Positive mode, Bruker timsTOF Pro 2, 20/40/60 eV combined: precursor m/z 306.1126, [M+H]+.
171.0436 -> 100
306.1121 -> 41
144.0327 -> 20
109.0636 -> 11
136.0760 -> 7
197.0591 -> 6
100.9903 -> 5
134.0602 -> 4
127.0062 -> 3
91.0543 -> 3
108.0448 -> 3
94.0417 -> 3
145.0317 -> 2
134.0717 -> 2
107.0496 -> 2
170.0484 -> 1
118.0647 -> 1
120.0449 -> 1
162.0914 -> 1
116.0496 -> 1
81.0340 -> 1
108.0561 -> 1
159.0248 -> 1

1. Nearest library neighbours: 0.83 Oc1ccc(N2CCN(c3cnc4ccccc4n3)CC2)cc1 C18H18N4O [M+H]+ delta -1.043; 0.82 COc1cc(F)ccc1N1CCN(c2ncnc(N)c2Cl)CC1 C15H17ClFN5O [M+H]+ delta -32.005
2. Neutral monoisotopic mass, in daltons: 305.1043
3. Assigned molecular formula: C14H16ClN5O
4. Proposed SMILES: Nc1ncnc(N2CCN(c3ccc(O)cc3)CC2)c1Cl
